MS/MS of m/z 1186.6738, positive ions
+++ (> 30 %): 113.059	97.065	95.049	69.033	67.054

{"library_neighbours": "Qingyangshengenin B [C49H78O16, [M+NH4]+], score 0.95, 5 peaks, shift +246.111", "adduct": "[M+NH4]+", "formula": "C60H96O22", "class": "Steroids and steroid derivatives", "smiles": "CC=C(C)C(=O)OC1CC2C(CC=C3CC(OC4CC(OC)C(OC5CC(OC)C(OC6CC(OC)C(OC7CC(OC)C(OC8OC(CO)C(O)C(O)C8O)C(C)O7)C(C)O6)C(C)O5)C(C)O4)CCC32C)C2(O)CCC(C(C)=O)C12C", "name": "Hoodigoside I", "reported_from": "Hoodia gordonii", "instrument": "Orbitrap ID-X", "collision_energy": "NCE 60"}
